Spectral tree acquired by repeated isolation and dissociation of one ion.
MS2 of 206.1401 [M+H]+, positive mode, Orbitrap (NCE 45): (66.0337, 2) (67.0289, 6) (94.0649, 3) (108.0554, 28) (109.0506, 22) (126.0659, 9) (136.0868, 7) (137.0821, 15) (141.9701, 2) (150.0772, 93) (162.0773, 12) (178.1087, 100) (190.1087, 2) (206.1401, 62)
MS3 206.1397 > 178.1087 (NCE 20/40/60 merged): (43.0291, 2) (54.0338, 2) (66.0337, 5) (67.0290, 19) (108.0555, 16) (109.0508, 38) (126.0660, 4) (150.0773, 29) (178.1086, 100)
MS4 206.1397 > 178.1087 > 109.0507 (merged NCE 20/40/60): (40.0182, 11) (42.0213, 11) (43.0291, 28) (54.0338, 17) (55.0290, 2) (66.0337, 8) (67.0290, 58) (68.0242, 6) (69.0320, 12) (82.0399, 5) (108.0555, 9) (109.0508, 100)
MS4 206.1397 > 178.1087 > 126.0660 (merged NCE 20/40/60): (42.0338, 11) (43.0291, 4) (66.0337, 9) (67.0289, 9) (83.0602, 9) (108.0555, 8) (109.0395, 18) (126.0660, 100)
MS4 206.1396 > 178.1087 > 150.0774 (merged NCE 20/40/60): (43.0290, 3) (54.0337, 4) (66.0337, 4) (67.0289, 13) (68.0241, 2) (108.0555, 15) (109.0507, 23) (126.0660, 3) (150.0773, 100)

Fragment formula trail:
C10H16N5+ -(C2H4)-> C8H12N5+ -(C2H4)-> C6H8N5+
Neutral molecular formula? C10H15N5. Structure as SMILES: CCN(CC)c1cc(C)nc2ncnn12. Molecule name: trapidil.
